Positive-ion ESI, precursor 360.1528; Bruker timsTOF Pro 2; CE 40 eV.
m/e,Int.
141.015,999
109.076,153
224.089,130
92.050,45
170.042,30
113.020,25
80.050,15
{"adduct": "[M+H]+", "formula": "C19H19F2N3O2", "name": "1-(2,4-difluorobenzoyl)-N-[(pyridin-3-yl)methyl]piperidine-4-carboxamide", "smiles": "O=C(NCc1cccnc1)C1CCN(C(=O)c2ccc(F)cc2F)CC1"}
